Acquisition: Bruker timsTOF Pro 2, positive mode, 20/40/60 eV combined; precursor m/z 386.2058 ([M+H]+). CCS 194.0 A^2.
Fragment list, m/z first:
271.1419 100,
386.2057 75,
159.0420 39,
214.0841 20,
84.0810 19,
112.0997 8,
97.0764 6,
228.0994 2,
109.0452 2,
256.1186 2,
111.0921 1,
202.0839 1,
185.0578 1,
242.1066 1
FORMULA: C19H26F3N3O2
SMILES: CC(C(=O)N1CCOCC1)N1CCN(Cc2ccc(C(F)(F)F)cc2)CC1
NAME: 1-(morpholin-4-yl)-2-(4-{[4-(trifluoromethyl)phenyl]methyl}piperazin-1-yl)propan-1-one
